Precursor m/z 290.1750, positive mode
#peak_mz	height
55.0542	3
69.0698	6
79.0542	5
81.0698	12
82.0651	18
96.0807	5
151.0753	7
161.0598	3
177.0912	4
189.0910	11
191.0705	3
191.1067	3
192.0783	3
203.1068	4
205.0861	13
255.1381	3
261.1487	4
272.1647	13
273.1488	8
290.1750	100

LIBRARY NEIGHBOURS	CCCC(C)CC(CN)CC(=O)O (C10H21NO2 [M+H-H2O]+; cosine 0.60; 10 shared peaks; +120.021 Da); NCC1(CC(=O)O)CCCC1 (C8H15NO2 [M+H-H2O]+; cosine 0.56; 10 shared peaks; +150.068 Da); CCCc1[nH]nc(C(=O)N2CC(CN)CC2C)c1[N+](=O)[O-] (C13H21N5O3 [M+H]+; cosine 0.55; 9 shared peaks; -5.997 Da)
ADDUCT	[M+H]+
FORMULA	C17H23NO3
FRAGMENTS	272.1647 C17H22NO2+; 205.0861 C12H13O3+; 189.0910 C12H13O2+; 82.0651 C5H8N+; 81.0698 C6H9+
CLASS	Indanes / Indanones
SMILES	COc1cc2c(cc1OC)C(=O)C(CC1CCNCC1)C2
INSTRUMENT	Orbitrap ID-X, MSn scans merged into one pseudo-MS2
COLLISION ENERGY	stepped or merged NCE 20/40/45/60
